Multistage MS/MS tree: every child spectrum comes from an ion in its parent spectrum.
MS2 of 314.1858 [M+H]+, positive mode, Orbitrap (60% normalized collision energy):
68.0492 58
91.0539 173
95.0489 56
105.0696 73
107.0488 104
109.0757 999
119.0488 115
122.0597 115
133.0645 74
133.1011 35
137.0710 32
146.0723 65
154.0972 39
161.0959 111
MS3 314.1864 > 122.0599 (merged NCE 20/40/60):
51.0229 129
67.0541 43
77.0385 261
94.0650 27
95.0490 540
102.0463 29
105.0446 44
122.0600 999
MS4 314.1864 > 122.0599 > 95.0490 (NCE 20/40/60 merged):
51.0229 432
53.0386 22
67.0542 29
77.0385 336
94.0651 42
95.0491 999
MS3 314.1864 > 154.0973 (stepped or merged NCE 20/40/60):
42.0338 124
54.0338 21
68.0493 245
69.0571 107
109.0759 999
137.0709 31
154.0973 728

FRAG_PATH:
C18H24N3O2+ -(C11H16N2O)-> C7H8NO+ -(CHN)-> C6H7O+
C18H24N3O2+ -(C11H12O)-> C7H12N3O+
{"formula": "C18H23N3O2", "smiles": "Cc1n[nH]c(C)c1CC(=O)NC1CC(C)(C)Oc2ccccc21"}
